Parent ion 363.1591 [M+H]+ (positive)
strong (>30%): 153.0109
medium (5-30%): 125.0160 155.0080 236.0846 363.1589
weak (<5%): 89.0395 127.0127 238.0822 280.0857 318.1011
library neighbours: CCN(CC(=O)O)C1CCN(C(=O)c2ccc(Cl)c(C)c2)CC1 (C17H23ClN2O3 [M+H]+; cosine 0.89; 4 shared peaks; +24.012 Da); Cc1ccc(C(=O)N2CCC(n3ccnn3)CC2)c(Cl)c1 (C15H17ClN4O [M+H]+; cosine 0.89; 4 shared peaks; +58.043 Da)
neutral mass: 362.1510
formula: C18H23ClN4O2
precursor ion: C18H24ClN4O2+
smiles: Cc1ccc(C(=O)N2CCCCC2c2nnc(CN(C)C)o2)cc1Cl
instrument: Bruker timsTOF Pro 2
collision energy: stepped 20/40/60 eV
ccs: 186.0
